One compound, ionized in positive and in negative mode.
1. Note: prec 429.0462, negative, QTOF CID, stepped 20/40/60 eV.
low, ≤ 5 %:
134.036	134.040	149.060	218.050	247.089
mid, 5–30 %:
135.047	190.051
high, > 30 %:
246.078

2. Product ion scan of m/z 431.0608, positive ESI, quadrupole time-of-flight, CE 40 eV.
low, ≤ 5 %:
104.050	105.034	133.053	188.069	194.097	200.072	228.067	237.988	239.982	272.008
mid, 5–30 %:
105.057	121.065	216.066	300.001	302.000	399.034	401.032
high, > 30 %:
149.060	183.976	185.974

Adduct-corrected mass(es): 430.0535 from 429.0462 as [M-H]-, 430.0535 from 431.0608 as [M+H]+.
Formula	C20H19BrN2O4
Fragments	from the [M+H]+ precursor, 399.034 C19H16BrN2O3+; 216.066 C12H10NO3+; 183.976 C7H7BrN+; 149.060 C9H9O2+; 121.065 C8H9O+
Smiles	C1C(=O)N(c2ccc(Br)cc2)CC1C(=O)NCc1ccc(C(=O)OC)cc1
Name	methyl 4-({[1-(4-bromophenyl)-5-oxopyrrolidin-3-yl]formamido}methyl)benzoate
